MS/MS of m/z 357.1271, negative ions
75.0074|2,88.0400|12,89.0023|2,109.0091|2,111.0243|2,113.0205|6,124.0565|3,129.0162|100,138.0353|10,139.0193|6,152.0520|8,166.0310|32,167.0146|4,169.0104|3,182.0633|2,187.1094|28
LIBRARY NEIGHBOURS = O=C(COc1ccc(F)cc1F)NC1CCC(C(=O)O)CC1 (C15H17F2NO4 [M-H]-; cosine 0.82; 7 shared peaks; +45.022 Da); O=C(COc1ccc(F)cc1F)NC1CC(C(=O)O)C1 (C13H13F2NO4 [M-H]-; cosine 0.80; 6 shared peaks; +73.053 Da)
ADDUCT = [M-H]-
FORMULA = C16H20F2N2O5
FRAGMENTS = 187.1094 C8H15N2O3-; 166.0310 C8H5FNO2-; 129.0162 C6H3F2O-
SMILES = CN(CC(=O)O)CC1CN(C(=O)COc2ccc(F)cc2F)CCO1
INSTRUMENT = Bruker timsTOF Pro 2
COLLISION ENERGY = 40 eV
CCS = 178.8
